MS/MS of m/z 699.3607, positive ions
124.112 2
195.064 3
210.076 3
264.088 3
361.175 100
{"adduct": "[2M+Na]+", "formula": "C18H22N6O", "precursor_ion": "C36H44N12NaO2+", "smiles": "n1c(C)cc(C)n2ncc(-c3noc(C4CCN4C4CCCC4)n3)c12", "name": "5-(1-cyclopentylazetidin-2-yl)-3-{5,7-dimethylpyrazolo[1,5-a]pyrimidin-3-yl}-1,2,4-oxadiazole", "instrument": "Bruker timsTOF Pro 2", "collision_energy": "40 eV", "ccs": "252.5"}
